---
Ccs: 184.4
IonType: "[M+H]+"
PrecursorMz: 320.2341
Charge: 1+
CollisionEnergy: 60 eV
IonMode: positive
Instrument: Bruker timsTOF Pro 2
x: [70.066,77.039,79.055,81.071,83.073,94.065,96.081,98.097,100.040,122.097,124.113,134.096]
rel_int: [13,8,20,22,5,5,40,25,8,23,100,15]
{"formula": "C18H29N3O2", "groups": "amide, tertiary amine, piperidine, pyrrolidine", "smiles": "CC(C)(C)c1cnc(CCC(=O)NC2CCN3CCCC3C2)o1"}
